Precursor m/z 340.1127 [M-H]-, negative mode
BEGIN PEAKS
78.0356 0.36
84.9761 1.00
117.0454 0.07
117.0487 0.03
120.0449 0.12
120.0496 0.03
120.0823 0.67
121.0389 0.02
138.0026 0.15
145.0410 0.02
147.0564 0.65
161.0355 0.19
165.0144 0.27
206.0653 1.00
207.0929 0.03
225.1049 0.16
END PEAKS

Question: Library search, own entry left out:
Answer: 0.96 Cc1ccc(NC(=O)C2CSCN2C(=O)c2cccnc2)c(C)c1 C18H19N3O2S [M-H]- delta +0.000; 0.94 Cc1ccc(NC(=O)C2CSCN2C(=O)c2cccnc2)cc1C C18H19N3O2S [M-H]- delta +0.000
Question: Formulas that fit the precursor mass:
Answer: C18H19N3O2S (+0.5 ppm), C15H23ClF3NS (+2.3 ppm), C12H22Cl2FN5O (+4.2 ppm), C15H18ClF2N5 (-5.6 ppm); 61 CHNOPSFCl formulas within 10 ppm
Question: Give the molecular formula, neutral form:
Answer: C18H19N3O2S
Question: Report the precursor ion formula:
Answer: C18H18N3O2S-
Question: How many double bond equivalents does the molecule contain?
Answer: 11
Question: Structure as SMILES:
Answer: Cc1cccc(NC(=O)C2CSCN2C(=O)c2ccncc2)c1C
Question: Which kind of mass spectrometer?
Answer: Bruker timsTOF Pro 2
Question: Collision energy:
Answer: 40 eV
Question: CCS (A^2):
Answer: 181.4
